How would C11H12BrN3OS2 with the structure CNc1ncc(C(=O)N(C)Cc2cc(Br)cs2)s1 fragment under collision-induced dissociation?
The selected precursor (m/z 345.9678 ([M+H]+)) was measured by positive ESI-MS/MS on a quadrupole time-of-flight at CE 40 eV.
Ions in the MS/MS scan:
[72.9980] 0.380, [74.0059] 0.126, [114.0249] 1.000 "C4H6N2S+", [115.0088] 0.147, [141.0128] 0.195 "C5H5N2OS+", [143.0283] 0.101 "C5H7N2OS+", [170.0392] 0.769 "C6H8N3OS+", [172.0545] 0.291 "C6H10N3OS+", [174.9218] 0.694 "C5H4BrS+", [205.9457] 0.102, [345.9689] 0.128 "C11H13BrN3OS2+"
CCS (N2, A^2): 172.5
